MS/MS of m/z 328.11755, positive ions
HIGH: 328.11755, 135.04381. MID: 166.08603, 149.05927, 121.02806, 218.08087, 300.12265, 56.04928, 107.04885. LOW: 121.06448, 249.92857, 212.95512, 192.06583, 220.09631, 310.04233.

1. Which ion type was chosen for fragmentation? [M+H]+
2. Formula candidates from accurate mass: C18H17NO5 (-1.2 ppm), C10H19ClFN5O4 (-2.1 ppm), C11H17N7O3S (-3.3 ppm), C11H23ClN3O4P (-3.7 ppm), C11H22FN3O3S2 (+4.9 ppm); 27 CHNOPSFCl formulas within 5 ppm
3. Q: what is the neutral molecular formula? C18H17NO5
4. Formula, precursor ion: C18H18NO5+
5. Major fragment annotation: 300.12265 C17H18NO4+; 218.08087 C12H12NO3+; 166.08603 C9H12NO2+; 149.05927 C9H9O2+; 135.04381 C8H7O2+; 121.02806 C7H5O2+; 107.04885 C7H7O+; 56.04928 C3H6N+
6. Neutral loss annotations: CO (carbon monoxide) to 300.12265
7. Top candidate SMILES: C1(C(=O)NCC2COc3ccccc3O2)COc2ccccc2O1
8. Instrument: Orbitrap ID-X
9. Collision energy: 20% (normalized)
